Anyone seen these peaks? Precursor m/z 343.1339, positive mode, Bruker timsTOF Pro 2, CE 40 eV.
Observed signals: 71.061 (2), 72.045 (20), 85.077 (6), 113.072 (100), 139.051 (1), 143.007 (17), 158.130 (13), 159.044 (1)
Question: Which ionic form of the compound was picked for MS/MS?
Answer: [M+H]+
Question: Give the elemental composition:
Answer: C15H20ClFN4O2
Question: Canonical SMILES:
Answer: CN(C)C(=O)N1CCN(C(=O)NCc2ccc(Cl)cc2F)CC1
